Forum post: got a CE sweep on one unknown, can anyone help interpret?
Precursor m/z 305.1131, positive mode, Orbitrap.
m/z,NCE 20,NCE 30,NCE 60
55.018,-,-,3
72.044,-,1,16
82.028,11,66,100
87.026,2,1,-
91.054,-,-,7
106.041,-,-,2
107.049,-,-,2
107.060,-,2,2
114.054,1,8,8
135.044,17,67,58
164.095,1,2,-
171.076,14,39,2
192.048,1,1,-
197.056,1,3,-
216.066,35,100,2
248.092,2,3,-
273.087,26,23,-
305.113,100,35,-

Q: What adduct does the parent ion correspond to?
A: [M+H]+
Q: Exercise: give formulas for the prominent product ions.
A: 273.087 C14H13N2O4+; 216.066 C12H10NO3+; 135.044 C8H7O2+
Q: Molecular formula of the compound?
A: C15H16N2O5
Q: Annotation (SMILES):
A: COC(=O)c1cc(C)ccc1Oc1cc(=O)n(C)c(=O)n1C
